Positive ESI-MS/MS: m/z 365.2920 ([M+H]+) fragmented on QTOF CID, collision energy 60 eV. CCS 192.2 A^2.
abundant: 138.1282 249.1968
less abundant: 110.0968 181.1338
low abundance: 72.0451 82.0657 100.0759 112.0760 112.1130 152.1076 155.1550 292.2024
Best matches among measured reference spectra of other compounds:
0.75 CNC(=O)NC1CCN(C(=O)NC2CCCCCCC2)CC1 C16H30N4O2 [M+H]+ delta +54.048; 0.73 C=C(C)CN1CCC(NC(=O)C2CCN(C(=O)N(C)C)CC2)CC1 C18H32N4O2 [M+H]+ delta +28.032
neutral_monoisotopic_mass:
364.2838
Candidate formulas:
C13H36N10S (+0.6 ppm), C20H36N4O2 (+2.5 ppm), C15H37ClN8 (+4.8 ppm), C25H36N2 (-8.6 ppm); 14 CHNOPSFCl formulas within 10 ppm
What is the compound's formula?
C20H36N4O2
Assigned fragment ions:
292.2024 C16H26N3O2+; 249.1968 C15H25N2O+; 181.1338 C10H17N2O+; 155.1550 C9H19N2+; 138.1282 C9H16N+; 110.0968 C7H12N+; 100.0759 C5H10NO+; 72.0451 C3H6NO+
What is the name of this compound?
4-{3,9-diazaspiro[5.5]undecane-3-carbonyl}-N,N-diethylpiperidine-1-carboxamide
Enter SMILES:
CCN(CC)C(=O)N1CCC(C(=O)N2CCC3(CCNCC3)CC2)CC1
